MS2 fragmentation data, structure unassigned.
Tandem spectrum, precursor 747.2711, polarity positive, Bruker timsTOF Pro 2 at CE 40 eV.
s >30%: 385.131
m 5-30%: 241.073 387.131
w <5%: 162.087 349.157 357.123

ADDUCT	[2M+Na]+
FORMULA	C17H22N4O3S
GROUPS	amide; sulfone; benzene ring
SMILES	c1cccc(-c2cn(CC(=O)NC3CCCCC3S(C)(=O)=O)nn2)c1
NAME	N-[(1R,2R)-2-methanesulfonylcyclohexyl]-2-(4-phenyl-1H-1,2,3-triazol-1-yl)acetamide
